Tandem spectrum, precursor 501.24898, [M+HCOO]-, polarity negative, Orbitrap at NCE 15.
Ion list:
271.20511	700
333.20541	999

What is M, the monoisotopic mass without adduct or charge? 456.2512
Molecular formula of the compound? C27H36O6
Class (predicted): Diterpenoids
Structure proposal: C1(CCC(C)=CCO)C(=C)C(O)C(OC(=O)c2ccccc2)C2C(C)(C(=O)O)CCCC12C
Where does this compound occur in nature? Scoparia dulcis
